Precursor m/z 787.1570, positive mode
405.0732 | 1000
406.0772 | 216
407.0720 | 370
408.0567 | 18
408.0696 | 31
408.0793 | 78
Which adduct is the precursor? [2M+Na]+
Candidate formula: C19H15ClN4O3
Instrument: Bruker timsTOF Pro 2
Which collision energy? 20 eV
CCS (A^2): 262.8
